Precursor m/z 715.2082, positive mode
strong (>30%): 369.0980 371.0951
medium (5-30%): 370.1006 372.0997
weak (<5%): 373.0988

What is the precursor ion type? [2M+Na]+. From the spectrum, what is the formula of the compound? C18H19ClN2O3. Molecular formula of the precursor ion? C36H38Cl2N4NaO6+. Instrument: Bruker timsTOF Pro 2. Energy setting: stepped 20/40/60 eV. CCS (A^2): 260.6.
